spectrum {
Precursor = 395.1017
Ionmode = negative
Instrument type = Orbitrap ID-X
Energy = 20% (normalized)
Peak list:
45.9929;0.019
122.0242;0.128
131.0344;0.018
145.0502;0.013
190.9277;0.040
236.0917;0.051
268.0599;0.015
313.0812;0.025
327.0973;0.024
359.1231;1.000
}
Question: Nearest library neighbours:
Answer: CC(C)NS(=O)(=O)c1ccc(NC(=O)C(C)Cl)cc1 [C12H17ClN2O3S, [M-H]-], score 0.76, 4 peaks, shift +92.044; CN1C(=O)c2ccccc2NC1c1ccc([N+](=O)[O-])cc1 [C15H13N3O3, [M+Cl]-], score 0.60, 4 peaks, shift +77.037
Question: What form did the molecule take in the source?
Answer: [M+Cl]-
Question: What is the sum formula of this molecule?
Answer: C18H20N2O6
Question: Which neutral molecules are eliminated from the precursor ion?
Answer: ClH (hydrogen chloride) to 359.1231
Question: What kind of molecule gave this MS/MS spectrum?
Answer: Organoheterocyclic compounds > Pyridines and derivatives > Hydropyridines
Question: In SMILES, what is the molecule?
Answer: CCOC(=O)C1=C(C)NC(C)=C(C(=O)OC)C1c1cccc([N+](=O)[O-])c1
Question: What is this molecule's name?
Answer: nitrendipine
